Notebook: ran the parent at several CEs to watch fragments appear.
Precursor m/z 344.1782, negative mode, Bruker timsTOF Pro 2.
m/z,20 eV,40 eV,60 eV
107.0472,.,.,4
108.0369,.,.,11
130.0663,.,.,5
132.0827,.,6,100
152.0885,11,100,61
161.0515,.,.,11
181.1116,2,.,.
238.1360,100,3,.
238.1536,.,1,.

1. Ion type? [M-H]-
2. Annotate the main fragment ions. 238.1360 C12H17FN3O-, 161.0515 C9H6FN2-, 152.0885 C9H11FN-, 108.0369 C7H5F-
3. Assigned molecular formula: C19H24FN3O2
4. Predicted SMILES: CN(C)Cc1ccc(CNC(=O)N(C)Cc2ccc(O)cc2)cc1F
